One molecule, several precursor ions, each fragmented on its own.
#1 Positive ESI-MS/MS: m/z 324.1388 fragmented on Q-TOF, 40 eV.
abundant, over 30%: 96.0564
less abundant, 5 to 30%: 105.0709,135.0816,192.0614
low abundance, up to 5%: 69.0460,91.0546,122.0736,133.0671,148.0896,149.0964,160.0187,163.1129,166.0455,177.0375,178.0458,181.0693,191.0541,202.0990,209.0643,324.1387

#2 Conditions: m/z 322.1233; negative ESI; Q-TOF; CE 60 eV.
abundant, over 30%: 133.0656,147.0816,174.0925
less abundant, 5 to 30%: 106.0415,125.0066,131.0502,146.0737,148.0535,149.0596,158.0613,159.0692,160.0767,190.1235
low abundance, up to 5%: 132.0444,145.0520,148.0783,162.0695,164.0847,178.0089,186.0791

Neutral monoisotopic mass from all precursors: 323.1315 from 324.1388 as [M+H]+, 323.1306 from 322.1233 as [M-H]-.
{"formula": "C15H21N3O3S", "fragments": "from the [M-H]- precursor, 147.0816 C10H11O-", "smiles": "COc1cc(C(C)C)c(S(=O)(=O)Nc2cnn(C)c2)cc1C"}
